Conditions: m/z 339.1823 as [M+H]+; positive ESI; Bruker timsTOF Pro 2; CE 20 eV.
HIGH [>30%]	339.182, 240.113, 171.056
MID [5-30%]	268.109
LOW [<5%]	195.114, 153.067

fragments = 268.109 C15H14N3O2+, 240.113 C14H14N3O+, 171.056 C10H7N2O+
formula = C19H22N4O2
groups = amide; benzene ring; pyrrolidine; imidazole
smiles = C=CCN(C)C(=O)C1CCCN1C(=O)c1cncn1-c1ccccc1
name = N-methyl-1-(1-phenyl-1H-imidazole-5-carbonyl)-N-(prop-2-en-1-yl)pyrrolidine-2-carboxamide
